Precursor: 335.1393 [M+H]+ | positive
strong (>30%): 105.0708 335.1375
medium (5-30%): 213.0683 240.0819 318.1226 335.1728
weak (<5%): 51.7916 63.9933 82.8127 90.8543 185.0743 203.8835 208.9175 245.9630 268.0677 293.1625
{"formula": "C20H18N2O3", "groups": "carboxylic acid, lactam, nitrile, benzene ring", "name": "2-(4-cyanophenyl)-5-oxo-1-(2-phenylethyl)pyrrolidine-3-carboxylic acid", "smiles": "N#Cc1ccc(C2C(C(=O)O)CC(=O)N2CCc2ccccc2)cc1", "instrument": "Bruker timsTOF Pro 2", "collision_energy": "20 eV", "ccs": "204.6"}
